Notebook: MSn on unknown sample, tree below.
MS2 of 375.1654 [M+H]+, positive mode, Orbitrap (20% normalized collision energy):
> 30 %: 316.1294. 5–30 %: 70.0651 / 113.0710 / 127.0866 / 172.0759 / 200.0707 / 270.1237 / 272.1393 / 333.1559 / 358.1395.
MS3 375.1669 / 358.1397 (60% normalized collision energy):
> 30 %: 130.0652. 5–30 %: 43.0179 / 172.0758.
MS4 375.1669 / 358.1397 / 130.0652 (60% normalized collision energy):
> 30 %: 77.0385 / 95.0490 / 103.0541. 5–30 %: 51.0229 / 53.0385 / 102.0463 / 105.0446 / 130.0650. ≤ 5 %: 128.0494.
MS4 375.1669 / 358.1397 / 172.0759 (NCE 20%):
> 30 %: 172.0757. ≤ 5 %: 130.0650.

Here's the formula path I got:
C18H23N4O5+, minus H3N gives C18H20N3O5+, minus C9H12N2O5 gives C9H8N+
C18H23N4O5+, minus H3N gives C18H20N3O5+, minus C7H10N2O4 gives C11H10NO+
- Molecular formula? C18H22N4O5
- Structure, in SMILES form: CC(=O)c1cn(CC(=O)NC(CCCNC(N)=O)C(=O)O)c2ccccc12
